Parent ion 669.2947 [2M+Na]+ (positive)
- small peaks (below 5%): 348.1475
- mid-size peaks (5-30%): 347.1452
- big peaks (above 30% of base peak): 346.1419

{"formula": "C20H21NO3", "fragments": "346.1419 C20H21NNaO3+", "instrument": "Bruker timsTOF Pro 2", "collision_energy": "20 eV", "ccs": "260.4"}
